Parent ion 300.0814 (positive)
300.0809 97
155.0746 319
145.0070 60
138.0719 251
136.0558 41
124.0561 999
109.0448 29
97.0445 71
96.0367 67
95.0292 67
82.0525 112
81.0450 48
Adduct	[M+H]+
Formula	C12H14FN3O3S
Precursor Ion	C12H15FN3O3S+
Fragments	145.0070 C4H5N2O2S+, 138.0719 C8H9FN+, 124.0561 C7H7FN+, 97.0445 C6H6F+, 96.0367 C6H5F+, 95.0292 C6H4F+, 82.0525 C4H6N2+, 81.0450 C4H5N2+
Diagnostic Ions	109.0448 = fluorobenzyl
Smiles	Cn1cc(S(=O)(=O)N(CCO)c2cccc(F)c2)cn1
Instrument	Bruker timsTOF Pro 2
Collision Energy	20/40/60 eV combined
Ccs	165.9
